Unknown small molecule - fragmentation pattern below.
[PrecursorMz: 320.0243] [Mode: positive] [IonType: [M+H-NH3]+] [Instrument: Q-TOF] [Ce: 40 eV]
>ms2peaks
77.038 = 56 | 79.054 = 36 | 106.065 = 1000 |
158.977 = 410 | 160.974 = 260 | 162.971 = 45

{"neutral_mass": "336.0432", "formula": "C16H14Cl2N2O2", "rdbe": "10", "smiles": "NC(=O)CN(C(=O)Cc1c(Cl)cccc1Cl)c1ccccc1"}
